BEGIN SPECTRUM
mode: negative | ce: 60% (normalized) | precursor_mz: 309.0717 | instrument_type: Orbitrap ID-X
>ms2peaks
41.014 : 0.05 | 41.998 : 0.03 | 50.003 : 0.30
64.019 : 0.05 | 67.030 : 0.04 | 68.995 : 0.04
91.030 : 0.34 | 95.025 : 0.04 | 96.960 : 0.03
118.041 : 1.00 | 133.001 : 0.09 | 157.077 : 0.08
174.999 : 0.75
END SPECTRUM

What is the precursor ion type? [M-H]-. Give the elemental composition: C12H9F3N6O. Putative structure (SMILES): FC(F)(F)c1nn(C)cc1NC(=O)c1ccc2nncn2c1.
